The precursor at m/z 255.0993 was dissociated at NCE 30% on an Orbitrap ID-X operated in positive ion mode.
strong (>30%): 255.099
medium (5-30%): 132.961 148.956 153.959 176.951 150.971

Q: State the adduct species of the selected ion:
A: [M+Na]+
Q: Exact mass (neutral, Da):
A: 232.1099
Q: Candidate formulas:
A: C14H16O3 (+0.6 ppm), C7H16N6OS (-2.4 ppm), C9H17ClN4O (+4.3 ppm), C11H17FO4 (-4.3 ppm); 5 CHNOPSFCl formulas within 5 ppm
Q: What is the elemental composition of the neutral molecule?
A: C14H16O3
